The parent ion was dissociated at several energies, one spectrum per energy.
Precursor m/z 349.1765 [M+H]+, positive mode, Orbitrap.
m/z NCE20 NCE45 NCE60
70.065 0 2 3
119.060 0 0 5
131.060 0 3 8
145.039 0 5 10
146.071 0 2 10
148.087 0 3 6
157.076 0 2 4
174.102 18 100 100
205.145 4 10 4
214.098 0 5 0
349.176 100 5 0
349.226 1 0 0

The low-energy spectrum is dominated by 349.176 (C19H21N6O+), the high-energy spectrum by 174.102 (C10H12N3+).
1. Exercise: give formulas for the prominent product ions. 174.102 C10H12N3+; 146.071 C8H8N3+; 145.039 C8H5N2O+
2. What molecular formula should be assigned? C19H20N6O
3. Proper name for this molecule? N-(1-{5H,6H,7H-cyclopenta[c]pyridazin-3-yl}azetidin-3-yl)-N-methyl-1H-indazole-3-carboxamide
4. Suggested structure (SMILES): CN(C(=O)c1n[nH]c2ccccc12)C1CN(c2cc3c(nn2)CCC3)C1
